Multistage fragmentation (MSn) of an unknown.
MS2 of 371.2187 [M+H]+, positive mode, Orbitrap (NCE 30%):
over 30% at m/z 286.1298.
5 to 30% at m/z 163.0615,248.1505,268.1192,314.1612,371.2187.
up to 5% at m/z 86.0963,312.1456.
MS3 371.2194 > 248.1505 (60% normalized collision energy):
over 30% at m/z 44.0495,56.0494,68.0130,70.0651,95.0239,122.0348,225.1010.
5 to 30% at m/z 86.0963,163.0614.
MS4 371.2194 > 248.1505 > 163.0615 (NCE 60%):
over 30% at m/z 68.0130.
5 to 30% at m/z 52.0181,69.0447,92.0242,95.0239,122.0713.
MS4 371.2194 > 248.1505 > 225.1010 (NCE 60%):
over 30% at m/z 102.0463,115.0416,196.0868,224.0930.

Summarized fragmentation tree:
C19H27N6O2+ -(C7H9NO)-> C12H18N5O+ -(C5H11N)-> C7H7N4O+
C19H27N6O2+ -(C7H9NO)-> C12H18N5O+ -(H7O)-> C12H11N5+
Q: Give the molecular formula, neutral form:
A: C19H26N6O2
Q: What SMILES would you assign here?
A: COc1ccc(NC(=O)c2cnc(N3CCN(C(C)C)CC3)nc2N)cc1
Q: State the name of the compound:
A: 4-amino-N-(4-methoxyphenyl)-2-[4-(propan-2-yl)piperazin-1-yl]pyrimidine-5-carboxamide
